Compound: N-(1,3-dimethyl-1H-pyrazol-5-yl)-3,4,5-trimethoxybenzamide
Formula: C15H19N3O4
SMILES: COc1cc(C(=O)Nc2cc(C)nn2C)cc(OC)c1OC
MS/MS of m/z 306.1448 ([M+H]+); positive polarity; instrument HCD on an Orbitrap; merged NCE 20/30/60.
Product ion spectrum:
30-100% at m/z 195.0651 [C10H11O4+]; 306.1448 [C15H20N3O4+].
5-30% at m/z 152.0467 [C8H8O3+]; 139.0753 [C8H11O2+]; 124.0518 [C7H8O2+]; 79.0541; 138.0661 [C6H8N3O+]; 167.0703 [C9H11O3+].
